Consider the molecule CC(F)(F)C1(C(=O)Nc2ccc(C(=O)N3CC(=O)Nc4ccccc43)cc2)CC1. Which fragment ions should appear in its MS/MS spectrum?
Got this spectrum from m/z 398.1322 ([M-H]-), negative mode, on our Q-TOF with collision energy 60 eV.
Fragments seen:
High, >30%:
117.0460 [C7H5N2-],145.0409 [C8H5N2O-],183.0690 [C12H9NO-],147.0561 [C8H7N2O-]
Mid, 5-30%:
118.0299 [C7H4NO-],132.0326 [C7H4N2O-],129.0459 [C8H5N2-],292.0729 [C16H10N3O3-]
